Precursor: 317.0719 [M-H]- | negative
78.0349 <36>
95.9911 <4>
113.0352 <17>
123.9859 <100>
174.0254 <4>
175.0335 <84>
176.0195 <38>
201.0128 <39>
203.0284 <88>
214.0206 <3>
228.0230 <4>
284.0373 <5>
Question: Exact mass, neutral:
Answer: 318.0787
Question: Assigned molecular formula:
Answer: C14H14N4O3S
Question: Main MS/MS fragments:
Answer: 284.0373 C13H8N4O2S-; 203.0284 C10H7N2OS-; 201.0128 C10H5N2OS-; 175.0335 C9H7N2S-; 123.9859 C5H2NOS-; 113.0352 C4H5N2O2-; 95.9911 C4H2NS-; 78.0349 C5H4N-
Question: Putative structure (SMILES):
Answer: CC(NC(=O)c1sccc1NC(=O)c1ccncc1)C(N)=O
Question: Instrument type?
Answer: Bruker timsTOF Pro 2
Question: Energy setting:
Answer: 40 eV
Question: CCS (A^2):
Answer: 170.2
